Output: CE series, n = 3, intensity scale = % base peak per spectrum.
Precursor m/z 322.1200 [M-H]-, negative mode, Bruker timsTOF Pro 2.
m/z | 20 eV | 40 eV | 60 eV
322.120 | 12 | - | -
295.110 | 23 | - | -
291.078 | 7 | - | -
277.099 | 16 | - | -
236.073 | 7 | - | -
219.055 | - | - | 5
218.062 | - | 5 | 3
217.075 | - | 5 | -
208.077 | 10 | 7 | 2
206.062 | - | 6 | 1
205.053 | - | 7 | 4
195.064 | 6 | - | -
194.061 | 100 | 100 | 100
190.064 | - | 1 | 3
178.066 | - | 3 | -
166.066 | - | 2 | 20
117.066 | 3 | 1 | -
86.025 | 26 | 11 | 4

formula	C18H17N3O3
smiles	CNC(=O)C(O)CNC(=O)c1ccccc1-c1ccccc1C#N
